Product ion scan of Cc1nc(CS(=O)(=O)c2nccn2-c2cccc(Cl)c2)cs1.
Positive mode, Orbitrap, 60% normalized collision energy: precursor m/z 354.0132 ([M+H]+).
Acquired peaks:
{"mz_array": [44.9794,70.9949,112.0215,117.0572,130.0321,156.0681,179.0371,181.0760,216.0450],
 "intensity_array": [0.13,1.00,0.55,0.06,0.07,0.08,0.03,0.06,0.12],
 "ann": ["","","C5H6NS+","","","","C9H8ClN2+","",""]}
